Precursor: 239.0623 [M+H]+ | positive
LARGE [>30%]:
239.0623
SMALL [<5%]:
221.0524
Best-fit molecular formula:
C11H8F2N2O2
Which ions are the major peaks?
221.0524 C11H7F2N2O+
Best-matching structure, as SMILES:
Cc1cc(C(=O)O)nn1-c1c(F)cccc1F
Which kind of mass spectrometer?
Orbitrap ID-X
Collision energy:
NCE 20
